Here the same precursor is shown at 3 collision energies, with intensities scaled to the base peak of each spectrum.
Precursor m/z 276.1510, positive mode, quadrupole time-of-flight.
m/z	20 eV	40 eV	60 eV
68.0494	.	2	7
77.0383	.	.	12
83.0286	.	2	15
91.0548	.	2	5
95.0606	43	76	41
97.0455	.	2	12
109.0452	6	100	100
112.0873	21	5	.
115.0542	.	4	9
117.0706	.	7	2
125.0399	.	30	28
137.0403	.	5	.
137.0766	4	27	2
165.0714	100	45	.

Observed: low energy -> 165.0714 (C10H10FO+) base peak; high energy -> 109.0452 (C7H6F+) base peak.
{"adduct": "[M+H]+", "formula": "C15H18FN3O", "smiles": "Cc1n[nH]cc1CNC1CCCOc2ccc(F)cc21"}
